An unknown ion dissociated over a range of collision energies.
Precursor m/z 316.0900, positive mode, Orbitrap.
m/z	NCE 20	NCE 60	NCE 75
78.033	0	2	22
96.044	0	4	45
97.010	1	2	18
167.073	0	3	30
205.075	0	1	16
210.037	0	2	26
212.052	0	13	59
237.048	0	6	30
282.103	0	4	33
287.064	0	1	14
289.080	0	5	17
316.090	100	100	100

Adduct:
[M+H]+
Top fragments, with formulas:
237.048 C14H9N2S+; 78.033 C5H4N+
Provide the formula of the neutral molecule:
C19H13N3S
Structural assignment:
c1ccc(-c2cc(-c3cccs3)cc(-c3ccccn3)n2)nc1
